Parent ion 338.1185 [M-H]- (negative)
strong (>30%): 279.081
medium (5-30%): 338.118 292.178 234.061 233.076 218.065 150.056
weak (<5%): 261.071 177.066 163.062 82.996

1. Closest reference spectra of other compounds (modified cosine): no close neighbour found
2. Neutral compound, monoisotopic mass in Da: 339.1253
3. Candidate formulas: C15H21N3O4S (+1.5 ppm), C14H26ClNO4S (-3.9 ppm), C11H20F2N5O3P (-4.1 ppm); 59 CHNOPSFCl formulas within 10 ppm
4. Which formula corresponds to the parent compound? C15H21N3O4S
5. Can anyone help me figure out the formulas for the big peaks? 279.081 C13H15N2O3S-, 218.065 C12H12NOS-, 150.056 C8H8NO2-
6. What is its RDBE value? 7
7. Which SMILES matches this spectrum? C(CC(=O)N1CCCC(O)(C(N)=O)C1)(NC(C)=O)c1cccs1
8. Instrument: Bruker timsTOF Pro 2
9. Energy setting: 20/40/60 eV combined
10. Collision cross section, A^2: 185.9
